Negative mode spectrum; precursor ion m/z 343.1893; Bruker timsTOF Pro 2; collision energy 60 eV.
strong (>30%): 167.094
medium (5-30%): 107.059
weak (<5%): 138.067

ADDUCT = [M-H]-
CANDIDATE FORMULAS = C17H24N6O2 (+1.5 ppm), C12H24F4N6O (+5.2 ppm), C10H29FN8S2 (+7.3 ppm); 38 CHNOPSFCl formulas within 10 ppm
FORMULA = C17H24N6O2
PRECURSOR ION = C17H23N6O2-
FRAGMENTS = 167.094 C7H11N4O-; 138.067 C6H8N3O-; 107.059 C6H7N2-
SMILES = CCCn1ncc(C(=O)N2CCCC(c3nc(=O)[nH][nH]3)C2)c1C1CC1
